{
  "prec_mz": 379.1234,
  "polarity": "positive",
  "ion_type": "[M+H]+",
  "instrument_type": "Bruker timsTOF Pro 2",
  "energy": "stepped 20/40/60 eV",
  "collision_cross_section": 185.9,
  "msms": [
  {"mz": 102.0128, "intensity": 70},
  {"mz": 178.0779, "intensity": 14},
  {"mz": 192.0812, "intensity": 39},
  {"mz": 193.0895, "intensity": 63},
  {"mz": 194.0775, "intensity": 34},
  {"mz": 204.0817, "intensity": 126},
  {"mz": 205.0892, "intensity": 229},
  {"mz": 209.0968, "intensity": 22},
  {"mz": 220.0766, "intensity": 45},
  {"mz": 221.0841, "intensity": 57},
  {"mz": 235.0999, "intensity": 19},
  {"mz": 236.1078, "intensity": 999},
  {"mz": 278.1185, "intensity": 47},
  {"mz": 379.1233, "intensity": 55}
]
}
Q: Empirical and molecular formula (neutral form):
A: C20H18N4O2S
Q: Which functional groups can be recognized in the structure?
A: amide, methoxy, benzene ring, indole
Q: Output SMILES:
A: COc1ccc(-c2[nH]c3ccccc3c2CCC(=O)Nc2nncs2)cc1
